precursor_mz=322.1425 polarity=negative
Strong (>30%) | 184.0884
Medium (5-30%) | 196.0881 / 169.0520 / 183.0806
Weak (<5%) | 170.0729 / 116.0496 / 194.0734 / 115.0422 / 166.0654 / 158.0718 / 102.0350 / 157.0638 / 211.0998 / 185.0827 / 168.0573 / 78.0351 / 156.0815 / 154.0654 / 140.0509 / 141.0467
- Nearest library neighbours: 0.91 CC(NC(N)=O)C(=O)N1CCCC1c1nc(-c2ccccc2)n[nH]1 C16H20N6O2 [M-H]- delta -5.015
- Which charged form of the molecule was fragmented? [M-H]-
- Neutral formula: C16H17N7O
- Predicted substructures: amide, benzene ring, pyrrolidine
- Record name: 5-[1-(1-methyl-1H-1,2,3-triazole-5-carbonyl)pyrrolidin-2-yl]-3-phenyl-1H-1,2,4-triazole
- Give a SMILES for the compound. Cn1nncc1C(=O)N1CCCC1c1nc(-c2ccccc2)n[nH]1
- Which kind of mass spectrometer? Bruker timsTOF Pro 2
- Which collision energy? 60 eV
- CCS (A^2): 177.8
